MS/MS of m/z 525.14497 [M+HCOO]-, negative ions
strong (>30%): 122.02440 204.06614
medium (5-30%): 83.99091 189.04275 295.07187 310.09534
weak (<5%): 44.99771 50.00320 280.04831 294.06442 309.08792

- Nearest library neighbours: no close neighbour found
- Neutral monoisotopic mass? 480.1467
- Top-ranked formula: C24H24N4O5S
- Identify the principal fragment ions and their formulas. 309.08792 C17H13N2O4-, 83.99091 C3H2NS-
- So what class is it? Organic oxygen compounds > Organooxygen compounds > Ethers
- Structure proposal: COc1cc(Oc2ccnc3cc(OC)c(OC)cc23)ccc1NC(=O)NC(C)c1nccs1
- Instrument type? Orbitrap ID-X
- Which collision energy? 60% (normalized)
